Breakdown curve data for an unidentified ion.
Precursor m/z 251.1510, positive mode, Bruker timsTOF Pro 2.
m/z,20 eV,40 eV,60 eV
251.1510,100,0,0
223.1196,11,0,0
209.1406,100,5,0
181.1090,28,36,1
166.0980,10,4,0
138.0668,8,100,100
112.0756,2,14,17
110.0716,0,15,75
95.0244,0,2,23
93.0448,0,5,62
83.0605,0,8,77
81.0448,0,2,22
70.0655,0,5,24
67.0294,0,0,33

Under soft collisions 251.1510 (C12H19N4O2+) leads; under hard collisions 138.0668 (C6H8N3O+) leads.
Which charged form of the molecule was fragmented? [M+H]+. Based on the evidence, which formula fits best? C12H18N4O2. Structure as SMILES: CCOc1cncc(N2CCN(C(C)=O)CC2)n1.
